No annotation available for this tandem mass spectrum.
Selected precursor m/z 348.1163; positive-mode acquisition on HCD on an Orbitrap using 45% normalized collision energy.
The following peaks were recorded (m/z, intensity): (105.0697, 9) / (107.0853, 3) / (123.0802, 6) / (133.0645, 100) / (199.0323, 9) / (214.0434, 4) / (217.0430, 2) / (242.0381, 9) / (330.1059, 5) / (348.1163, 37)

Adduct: [M+H]+
Neutral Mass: 347.1092
Precursor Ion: C20H18N3OS+
Fragments: 242.0381 C12H8N3OS+; 133.0645 C9H9O+; 105.0697 C8H9+
Formula: C20H17N3OS
Rdbe: 14
Groups: amide, benzene ring, imidazole, thiazole
Smiles: Cc1ccc(C(=O)Nc2cccc(-c3cn4ccsc4n3)c2)cc1C
